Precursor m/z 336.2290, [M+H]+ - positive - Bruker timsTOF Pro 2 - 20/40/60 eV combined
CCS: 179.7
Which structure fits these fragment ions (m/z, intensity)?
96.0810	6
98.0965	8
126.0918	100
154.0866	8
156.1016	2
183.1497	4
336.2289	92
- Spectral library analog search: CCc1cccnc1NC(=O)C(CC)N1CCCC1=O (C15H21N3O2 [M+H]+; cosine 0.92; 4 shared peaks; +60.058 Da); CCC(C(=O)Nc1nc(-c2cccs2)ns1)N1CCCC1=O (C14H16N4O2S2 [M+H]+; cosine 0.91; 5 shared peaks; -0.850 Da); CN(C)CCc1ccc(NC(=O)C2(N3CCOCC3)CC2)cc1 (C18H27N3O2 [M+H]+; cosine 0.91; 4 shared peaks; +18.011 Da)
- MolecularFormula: C18H29N3O3
- Anyone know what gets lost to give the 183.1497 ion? C8H11NO2
- Canonical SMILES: O=C(NCC1CC1)C1CCCN(C(=O)C2(N3CCOCC3)CC2)C1
- Library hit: N-(cyclopropylmethyl)-1-[1-(morpholin-4-yl)cyclopropanecarbonyl]piperidine-3-carboxamide
